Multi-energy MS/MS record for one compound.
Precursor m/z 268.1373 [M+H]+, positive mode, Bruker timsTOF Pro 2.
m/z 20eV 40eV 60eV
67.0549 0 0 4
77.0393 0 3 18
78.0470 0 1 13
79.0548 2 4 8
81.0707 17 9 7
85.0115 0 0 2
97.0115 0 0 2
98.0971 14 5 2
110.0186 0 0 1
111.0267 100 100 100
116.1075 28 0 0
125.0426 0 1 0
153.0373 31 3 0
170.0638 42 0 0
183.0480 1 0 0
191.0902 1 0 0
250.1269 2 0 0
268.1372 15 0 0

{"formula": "C14H21NO2S", "smiles": "Cc1ccc(CCC(=O)NC2(CO)CCCC2)s1"}
